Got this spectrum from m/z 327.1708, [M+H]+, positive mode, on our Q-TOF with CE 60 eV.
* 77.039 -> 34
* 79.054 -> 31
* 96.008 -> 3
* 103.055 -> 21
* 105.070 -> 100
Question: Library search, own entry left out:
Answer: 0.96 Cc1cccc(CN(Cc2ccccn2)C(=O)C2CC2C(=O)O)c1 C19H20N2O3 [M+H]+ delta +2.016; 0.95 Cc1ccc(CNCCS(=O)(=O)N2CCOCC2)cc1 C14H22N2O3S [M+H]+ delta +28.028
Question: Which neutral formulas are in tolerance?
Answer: C19H22N2O3 (+1.5 ppm), C17H19FN6 (-6.1 ppm), C12H27FN4OS2 (+7.6 ppm); 39 CHNOPSFCl formulas within 10 ppm
Question: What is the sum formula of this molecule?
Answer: C19H22N2O3
Question: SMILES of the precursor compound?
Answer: Cc1cccc(CN(C(=O)c2ncoc2C2CCCO2)C2CC2)c1
Question: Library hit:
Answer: N-cyclopropyl-N-[(3-methylphenyl)methyl]-5-(oxolan-2-yl)-1,3-oxazole-4-carboxamide
